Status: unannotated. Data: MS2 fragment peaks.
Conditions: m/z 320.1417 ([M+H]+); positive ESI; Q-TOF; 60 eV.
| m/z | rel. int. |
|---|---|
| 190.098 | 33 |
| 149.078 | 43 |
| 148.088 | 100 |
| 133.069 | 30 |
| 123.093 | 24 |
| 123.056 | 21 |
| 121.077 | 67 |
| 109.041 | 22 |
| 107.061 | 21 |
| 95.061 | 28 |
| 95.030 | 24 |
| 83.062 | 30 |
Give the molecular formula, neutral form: C16H18FN3O3. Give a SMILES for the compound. Cn1ccnc1C1OCCC1NC(=O)COc1ccccc1F.
